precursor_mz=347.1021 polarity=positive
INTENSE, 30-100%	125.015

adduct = [M+H]+
formula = C15H15ClN6O2
precursor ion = C15H16ClN6O2+
fragments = 125.015 C7H6Cl+
groups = amide; benzene ring; aryl chloride
smiles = CN(Cc1ccc(Cl)cc1)C(=O)CCc1nc(-c2ncn[nH]2)no1
instrument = Orbitrap ID-X
collision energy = NCE 30
